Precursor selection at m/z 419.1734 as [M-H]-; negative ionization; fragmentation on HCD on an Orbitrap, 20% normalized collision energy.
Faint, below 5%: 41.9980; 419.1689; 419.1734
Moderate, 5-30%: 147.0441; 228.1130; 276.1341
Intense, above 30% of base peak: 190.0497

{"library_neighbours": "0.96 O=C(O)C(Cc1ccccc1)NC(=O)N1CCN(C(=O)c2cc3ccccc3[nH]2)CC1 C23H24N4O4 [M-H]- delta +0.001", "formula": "C23H24N4O4", "fragments": "276.1341 C14H18N3O3-", "rdbe": "14", "smiles": "O=C(O)C(Cc1ccccc1)NC(=O)N1CCN(C(=O)c2c[nH]c3ccccc23)CC1"}
